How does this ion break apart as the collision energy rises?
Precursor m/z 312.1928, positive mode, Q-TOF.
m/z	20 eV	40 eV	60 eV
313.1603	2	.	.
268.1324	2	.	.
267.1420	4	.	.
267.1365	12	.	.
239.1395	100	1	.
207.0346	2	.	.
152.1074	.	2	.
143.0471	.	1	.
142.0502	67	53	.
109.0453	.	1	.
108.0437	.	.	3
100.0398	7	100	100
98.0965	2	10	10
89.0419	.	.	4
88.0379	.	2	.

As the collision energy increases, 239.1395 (C12H19N2O3+) gives way to 100.0398 (C4H6NO2+) as the dominant ion.
Question: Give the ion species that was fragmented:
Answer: [M+H]+
Question: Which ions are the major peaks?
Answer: 267.1365 C13H19N2O4+, 239.1395 C12H19N2O3+, 142.0502 C6H8NO3+, 100.0398 C4H6NO2+, 98.0965 C6H12N+
Question: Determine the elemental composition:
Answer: C15H25N3O4
Question: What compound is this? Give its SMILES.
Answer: C1CCC(NC(=O)CCN2CCOC2=O)(C(=O)NCC)CC1
Question: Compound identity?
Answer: N-ethyl-1-[3-(2-oxo-1,3-oxazolidin-3-yl)propanamido]cyclohexane-1-carboxamide
